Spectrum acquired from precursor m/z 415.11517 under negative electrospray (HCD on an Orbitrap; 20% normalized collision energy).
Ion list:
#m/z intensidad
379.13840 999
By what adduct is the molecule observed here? [M+Cl]-
Elemental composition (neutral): C18H19F3N4O2
What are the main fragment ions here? 379.13840 C18H18F3N4O2-
Proposed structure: CNC(=O)C1(NC(=O)c2cccc(-n3nccc3C(F)(F)F)c2)CCCC1
